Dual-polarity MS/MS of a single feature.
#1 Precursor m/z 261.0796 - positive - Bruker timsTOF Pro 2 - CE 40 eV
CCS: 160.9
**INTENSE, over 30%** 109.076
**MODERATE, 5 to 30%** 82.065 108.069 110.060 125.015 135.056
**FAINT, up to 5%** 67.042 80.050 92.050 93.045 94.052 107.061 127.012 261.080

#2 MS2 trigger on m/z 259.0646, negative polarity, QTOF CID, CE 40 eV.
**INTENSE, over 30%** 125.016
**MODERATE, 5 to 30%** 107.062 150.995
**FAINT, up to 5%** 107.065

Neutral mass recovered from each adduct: 260.0723 from 261.0796 as [M+H]+, 260.0719 from 259.0646 as [M-H]-.
{"formula": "C14H13ClN2O", "fragments": "from the [M+H]+ precursor, 135.056 C7H7N2O+; 125.015 C7H6Cl+; 109.076 C6H9N2+; 108.069 C6H8N2+; 92.050 C6H6N+", "smiles": "Cc1ncccc1NC(=O)Cc1ccc(Cl)cc1"}
